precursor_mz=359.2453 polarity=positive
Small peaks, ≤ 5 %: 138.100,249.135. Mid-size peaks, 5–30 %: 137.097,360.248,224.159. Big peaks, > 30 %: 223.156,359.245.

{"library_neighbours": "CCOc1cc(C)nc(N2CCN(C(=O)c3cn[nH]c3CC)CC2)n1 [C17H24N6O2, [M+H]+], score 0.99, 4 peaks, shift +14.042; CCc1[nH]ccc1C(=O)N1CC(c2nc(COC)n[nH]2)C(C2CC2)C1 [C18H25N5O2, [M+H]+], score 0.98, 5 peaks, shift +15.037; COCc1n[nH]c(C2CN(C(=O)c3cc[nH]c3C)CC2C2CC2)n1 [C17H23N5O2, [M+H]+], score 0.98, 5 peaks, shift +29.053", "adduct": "[M+H]+", "formula": "C20H30N4O2", "smiles": "C1(C)CCC(=CC(=O)N2CC(c3nc(COC)n[nH]3)C(C3CC3)C2)CC1", "instrument": "Bruker timsTOF Pro 2", "collision_energy": "20 eV", "ccs": "194.5"}
